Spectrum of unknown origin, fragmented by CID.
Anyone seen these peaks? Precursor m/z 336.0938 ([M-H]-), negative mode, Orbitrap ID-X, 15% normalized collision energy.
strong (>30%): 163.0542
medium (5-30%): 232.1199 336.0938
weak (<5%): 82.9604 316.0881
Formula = C11H17F2N5O3S
Smiles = CNS(=O)(=O)C1CCN(C(=O)Nc2cnn(C)c2C(F)F)C1
Name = N-[5-(difluoromethyl)-1-methyl-1H-pyrazol-4-yl]-3-(methylsulfamoyl)pyrrolidine-1-carboxamide
